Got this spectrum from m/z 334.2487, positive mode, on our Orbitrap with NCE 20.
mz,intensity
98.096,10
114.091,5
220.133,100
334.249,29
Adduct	[M+H]+
Neutral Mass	333.2416
Candidate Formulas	C19H31N3O2 (-0.6 ppm), C14H32ClN7 (+2.0 ppm), C12H31N9S (-2.7 ppm), C12H28FN9O (+4.0 ppm), C16H32FN3O3 (-4.0 ppm)
Formula	C19H31N3O2
Fragments	220.133 C13H18NO2+, 114.091 C6H12NO+, 98.096 C6H12N+
Rdbe	6
Smiles	c1cc(CNCC2CCNCC2)ccc1OCC(=O)NC(C)(C)C
